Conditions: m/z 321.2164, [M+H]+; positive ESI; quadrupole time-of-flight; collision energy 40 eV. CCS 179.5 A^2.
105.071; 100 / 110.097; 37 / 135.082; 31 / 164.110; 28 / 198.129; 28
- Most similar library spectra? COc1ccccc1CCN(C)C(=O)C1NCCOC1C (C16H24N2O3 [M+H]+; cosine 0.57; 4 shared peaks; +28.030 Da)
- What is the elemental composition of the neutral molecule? C18H28N2O3
- Substructures: amide, alcohol, methoxy, tertiary amine, benzene ring, piperidine
- Proposed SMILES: COCc1cccc(CN2CCCC(O)(CC(=O)N(C)C)C2)c1
